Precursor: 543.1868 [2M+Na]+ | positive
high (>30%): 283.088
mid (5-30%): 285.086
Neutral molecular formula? C14H16N2OS
Instrument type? Bruker timsTOF Pro 2
Collision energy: stepped 20/40/60 eV
Collision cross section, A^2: 248.2
